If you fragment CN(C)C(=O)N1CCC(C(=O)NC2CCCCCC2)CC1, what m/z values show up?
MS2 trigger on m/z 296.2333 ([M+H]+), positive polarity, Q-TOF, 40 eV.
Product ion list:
strong (30-100%)	112.076 [C6H10NO+]
medium (5-30%)	72.045 [C3H6NO+] 84.081 [C5H10N+] 94.066 [C6H8N+] 97.102 [C7H13+] 110.061 [C6H8NO+] 155.082 [C7H11N2O2+] 208.170 [C13H22NO+]
